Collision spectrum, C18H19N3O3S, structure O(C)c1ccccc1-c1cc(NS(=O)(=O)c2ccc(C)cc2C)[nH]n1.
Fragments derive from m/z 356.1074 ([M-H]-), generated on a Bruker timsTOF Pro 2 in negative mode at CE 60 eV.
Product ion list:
**Faint, up to 5%** 144.046
**Moderate, 5 to 30%** 63.963 121.065 118.029 173.059
**Intense, over 30%** 105.071 117.034 169.033
